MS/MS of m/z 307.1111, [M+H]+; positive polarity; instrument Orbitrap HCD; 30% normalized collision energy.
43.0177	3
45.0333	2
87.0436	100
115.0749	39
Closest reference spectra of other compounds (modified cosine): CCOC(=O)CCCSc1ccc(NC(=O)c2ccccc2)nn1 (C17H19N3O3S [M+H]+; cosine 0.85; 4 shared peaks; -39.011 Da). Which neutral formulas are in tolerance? C15H18N2O3S (0.0 ppm), C15H15F5O (-1.6 ppm), C8H18N8OS2 (-2.2 ppm), C10H13F3N6O2 (-4.5 ppm); 26 CHNOPSFCl formulas within 5 ppm. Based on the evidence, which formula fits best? C15H18N2O3S. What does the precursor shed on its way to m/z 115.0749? C9H8N2OS. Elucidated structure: CCOC(=O)CCCSc1nc2ccccc2c(=O)n1C.
